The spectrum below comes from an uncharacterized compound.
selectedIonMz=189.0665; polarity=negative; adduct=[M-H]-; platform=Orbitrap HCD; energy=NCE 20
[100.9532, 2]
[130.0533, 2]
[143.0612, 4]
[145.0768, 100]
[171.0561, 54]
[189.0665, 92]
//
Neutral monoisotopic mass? 190.0742. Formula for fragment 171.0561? C10H7N2O-. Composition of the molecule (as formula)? C10H10N2O2. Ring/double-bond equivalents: 7. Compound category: Organoheterocyclic compounds > Benzimidazoles. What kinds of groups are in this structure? carboxylic acid, benzene ring, imidazole. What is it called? Procodazole. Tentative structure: O=C(O)CCc1nc2ccccc2[nH]1.
